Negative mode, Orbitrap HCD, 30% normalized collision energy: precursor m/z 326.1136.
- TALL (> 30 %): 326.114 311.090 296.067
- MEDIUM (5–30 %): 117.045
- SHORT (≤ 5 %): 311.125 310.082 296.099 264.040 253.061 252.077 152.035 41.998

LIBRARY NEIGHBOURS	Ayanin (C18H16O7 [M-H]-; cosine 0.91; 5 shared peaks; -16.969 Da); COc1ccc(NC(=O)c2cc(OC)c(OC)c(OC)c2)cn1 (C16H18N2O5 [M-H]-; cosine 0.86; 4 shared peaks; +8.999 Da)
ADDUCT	[M-H]-
CANDIDATE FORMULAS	C8H16F3N9S (+2.2 ppm), C17H17N3O4 (-3.1 ppm), C7H18ClF4N7O (+3.4 ppm); 24 CHNOPSFCl formulas within 5 ppm
FORMULA	C17H17N3O4
FRAGMENTS	311.090 C16H13N3O4-; 296.067 C15H10N3O4-; 117.045 C7H5N2-
SMILES	O(C)c1cc(NC(=O)c2n[nH]c3ccccc23)cc(OC)c1OC
NAME	N-(3,4,5-trimethoxyphenyl)-1H-indazole-3-carboxamide
